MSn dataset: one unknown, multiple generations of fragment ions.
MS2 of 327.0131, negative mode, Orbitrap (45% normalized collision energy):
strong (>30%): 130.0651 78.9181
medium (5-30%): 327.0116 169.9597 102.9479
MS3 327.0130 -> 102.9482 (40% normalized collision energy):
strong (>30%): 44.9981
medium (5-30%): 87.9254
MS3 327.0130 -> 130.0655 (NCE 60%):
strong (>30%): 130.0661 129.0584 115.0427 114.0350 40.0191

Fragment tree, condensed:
C16H12BrN2O- -(C7H4BrNO)-> C9H8N-
- Adduct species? [M-H]-
- What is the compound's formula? C16H13BrN2O
- Write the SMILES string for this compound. Cc1ccc(C2C=NN(c3ccc(Br)cc3)C2=O)cc1
